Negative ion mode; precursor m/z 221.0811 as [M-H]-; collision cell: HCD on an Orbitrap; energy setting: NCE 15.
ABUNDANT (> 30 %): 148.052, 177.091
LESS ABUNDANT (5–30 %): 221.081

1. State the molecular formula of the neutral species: C12H14O4
2. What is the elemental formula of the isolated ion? C12H13O4-
3. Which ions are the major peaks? 177.091 C11H13O2-, 148.052 C9H8O2-
4. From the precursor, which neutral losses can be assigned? CO2 (carbon dioxide) to 177.091
5. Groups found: carboxylic acid; benzene ring
6. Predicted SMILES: CCOc1ccc2c(c1)CC(C(=O)O)CO2
